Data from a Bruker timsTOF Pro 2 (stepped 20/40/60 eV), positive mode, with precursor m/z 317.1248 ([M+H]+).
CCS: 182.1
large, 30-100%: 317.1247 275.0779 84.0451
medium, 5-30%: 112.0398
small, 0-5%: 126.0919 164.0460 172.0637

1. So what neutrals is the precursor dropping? C3H6 (propene) to 275.0779
2. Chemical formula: C15H16N4O4
3. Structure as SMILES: CC(C)N1CC(c2nc(-c3ccc([N+](=O)[O-])cc3)no2)CC1=O
